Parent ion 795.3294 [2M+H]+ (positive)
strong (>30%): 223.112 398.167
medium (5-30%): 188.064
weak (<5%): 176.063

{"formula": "C22H21F2N3O2", "fragments": "398.167 C22H22F2N3O2+; 176.063 C6H8F2N3O+", "smiles": "COc1ccc2c(c1)CN(C(=O)c1ccn(CC(F)F)n1)C(c1ccccc1)C2", "instrument": "Bruker timsTOF Pro 2", "collision_energy": "40 eV", "ccs": "278.7"}
